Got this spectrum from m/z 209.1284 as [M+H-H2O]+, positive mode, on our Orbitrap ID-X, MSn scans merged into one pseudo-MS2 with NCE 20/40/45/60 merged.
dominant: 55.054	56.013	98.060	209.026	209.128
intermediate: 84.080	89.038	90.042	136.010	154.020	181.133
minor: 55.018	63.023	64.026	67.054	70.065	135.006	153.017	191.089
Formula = C11H18N2O3
Name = 1-(pyrrolidine-1-carbonyl)piperidine-3-carboxylic acid
Smiles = O=C(O)C1CCCN(C(=O)N2CCCC2)C1
